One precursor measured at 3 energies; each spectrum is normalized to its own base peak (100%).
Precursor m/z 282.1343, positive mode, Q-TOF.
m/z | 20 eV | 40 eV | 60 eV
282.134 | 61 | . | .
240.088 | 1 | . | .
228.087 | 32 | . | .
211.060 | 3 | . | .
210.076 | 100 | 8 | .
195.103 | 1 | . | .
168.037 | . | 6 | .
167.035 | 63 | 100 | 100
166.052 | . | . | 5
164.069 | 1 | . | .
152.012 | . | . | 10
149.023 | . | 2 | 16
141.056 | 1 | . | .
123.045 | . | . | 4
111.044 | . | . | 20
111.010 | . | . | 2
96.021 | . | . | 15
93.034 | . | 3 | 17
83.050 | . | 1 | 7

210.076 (C10H12NO4+) is most intense at low collision energy but is overtaken by 167.035 (C8H7O4+) at high collision energy.
{"adduct": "[M+H]+", "formula": "C14H19NO5", "smiles": "CCc1oc(C(=O)N2CCOCCC2C)cc1C(=O)O"}
